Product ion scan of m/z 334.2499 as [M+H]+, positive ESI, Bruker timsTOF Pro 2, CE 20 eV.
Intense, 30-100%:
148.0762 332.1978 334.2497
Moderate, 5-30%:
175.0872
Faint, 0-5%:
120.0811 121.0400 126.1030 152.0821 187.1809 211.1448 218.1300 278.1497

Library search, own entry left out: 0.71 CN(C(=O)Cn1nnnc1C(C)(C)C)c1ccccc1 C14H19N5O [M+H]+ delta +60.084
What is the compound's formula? C19H31N3O2
Q: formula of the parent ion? C19H32N3O2+
Formula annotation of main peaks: 175.0872 C10H11N2O+, 148.0762 C9H10NO+
Structure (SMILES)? N1(C(=O)CCCc2ccccn2)CCN(CC(O)C(C)(C)C)CC1
